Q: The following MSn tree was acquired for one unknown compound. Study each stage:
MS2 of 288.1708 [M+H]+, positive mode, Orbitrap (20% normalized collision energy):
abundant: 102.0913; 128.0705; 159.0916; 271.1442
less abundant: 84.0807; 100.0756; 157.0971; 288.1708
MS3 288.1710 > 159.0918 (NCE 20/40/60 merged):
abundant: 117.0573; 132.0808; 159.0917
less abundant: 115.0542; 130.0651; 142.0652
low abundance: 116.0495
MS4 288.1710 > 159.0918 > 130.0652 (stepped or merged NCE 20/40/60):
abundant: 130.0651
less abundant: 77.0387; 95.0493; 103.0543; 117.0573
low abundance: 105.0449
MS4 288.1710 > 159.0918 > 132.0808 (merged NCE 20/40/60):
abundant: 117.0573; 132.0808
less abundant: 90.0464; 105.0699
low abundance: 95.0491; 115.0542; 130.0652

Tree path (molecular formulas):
C16H22N3O2+ -(C6H11NO2)-> C10H11N2+ -(CH3N)-> C9H8N+
C16H22N3O2+ -(C6H11NO2)-> C10H11N2+ -(CHN)-> C9H10N+
FORMULA	C16H21N3O2
SMILES	NC(Cc1c[nH]c2ccccc12)C(=O)N1CCCC(O)C1
